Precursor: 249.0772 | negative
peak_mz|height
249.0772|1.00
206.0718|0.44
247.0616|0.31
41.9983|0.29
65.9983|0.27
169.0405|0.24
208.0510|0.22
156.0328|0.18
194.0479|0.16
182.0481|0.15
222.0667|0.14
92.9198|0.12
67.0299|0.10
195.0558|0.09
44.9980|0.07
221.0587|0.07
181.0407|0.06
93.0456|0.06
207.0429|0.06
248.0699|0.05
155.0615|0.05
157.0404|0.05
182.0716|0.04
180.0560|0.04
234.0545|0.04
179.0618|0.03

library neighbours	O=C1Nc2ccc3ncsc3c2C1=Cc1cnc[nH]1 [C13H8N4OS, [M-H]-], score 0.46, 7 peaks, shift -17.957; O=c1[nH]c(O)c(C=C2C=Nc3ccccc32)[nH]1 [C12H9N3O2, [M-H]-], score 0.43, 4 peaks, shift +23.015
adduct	[M-H]-
formula	C14H10N4O
fragments	208.0510 C12H6N3O-; 206.0718 C13H8N3-; 41.9983 CNO-
diagnostic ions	41.9983 = cyanate
class	Organoheterocyclic compounds > Pyridines and derivatives > Bipyridines and oligopyridines
groups	nitrile; pyridine; imidazole
smiles	Cc1[nH]c(=O)c(C#N)cc1-c1ccc2nccn2c1
name	Olprinone
instrument	Orbitrap ID-X
collision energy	NCE 45
